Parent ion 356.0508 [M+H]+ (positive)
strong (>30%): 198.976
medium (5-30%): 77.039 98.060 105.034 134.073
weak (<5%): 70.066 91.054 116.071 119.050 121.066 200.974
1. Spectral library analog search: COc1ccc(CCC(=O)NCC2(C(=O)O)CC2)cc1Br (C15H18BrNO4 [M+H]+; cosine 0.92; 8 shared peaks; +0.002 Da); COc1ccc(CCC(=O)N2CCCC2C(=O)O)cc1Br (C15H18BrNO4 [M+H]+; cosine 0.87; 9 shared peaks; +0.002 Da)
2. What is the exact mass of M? 355.0419
3. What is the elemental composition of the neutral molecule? C15H18BrNO4
4. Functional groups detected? carboxylic acid; amide; methoxy; benzene ring; pyrrolidine; aryl bromide
5. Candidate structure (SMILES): COc1ccc(CCC(=O)N2CCC(C(=O)O)C2)cc1Br
6. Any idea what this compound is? 1-[3-(3-bromo-4-methoxyphenyl)propanoyl]pyrrolidine-3-carboxylic acid
7. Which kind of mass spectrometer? Bruker timsTOF Pro 2
8. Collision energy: 60 eV
9. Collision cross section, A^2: 174.8
